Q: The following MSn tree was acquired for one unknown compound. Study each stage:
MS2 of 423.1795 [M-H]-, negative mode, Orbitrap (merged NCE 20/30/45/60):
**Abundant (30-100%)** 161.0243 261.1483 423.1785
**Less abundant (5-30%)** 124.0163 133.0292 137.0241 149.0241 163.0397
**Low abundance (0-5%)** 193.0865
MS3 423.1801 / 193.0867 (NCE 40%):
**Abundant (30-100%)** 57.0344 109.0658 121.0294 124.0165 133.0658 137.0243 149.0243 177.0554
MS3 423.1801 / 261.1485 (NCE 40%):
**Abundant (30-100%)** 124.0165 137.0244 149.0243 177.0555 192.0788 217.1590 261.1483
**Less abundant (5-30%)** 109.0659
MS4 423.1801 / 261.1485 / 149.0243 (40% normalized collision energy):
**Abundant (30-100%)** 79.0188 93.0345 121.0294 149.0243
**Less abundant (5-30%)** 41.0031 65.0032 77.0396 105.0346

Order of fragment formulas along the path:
C25H27O6-, minus C14H14O3 gives C11H13O3-
C25H27O6-, minus C9H6O3 gives C16H21O3-, minus C8H16 gives C8H5O3-
Q: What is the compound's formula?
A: C25H28O6
Q: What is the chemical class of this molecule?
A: Isoflavonoids / Isoflavans
Q: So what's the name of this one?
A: Orientanol E
Q: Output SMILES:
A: CC(C)=CCc1c(O)c(CC=C(C)C)c2c(c1O)C(=O)C(c1ccc(O)cc1O)CO2
